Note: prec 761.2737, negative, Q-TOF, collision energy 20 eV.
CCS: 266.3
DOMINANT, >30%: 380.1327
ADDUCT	[2M-H]-
FORMULA	C20H17F2N5O
PRECURSOR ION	C40H33F4N10O2-
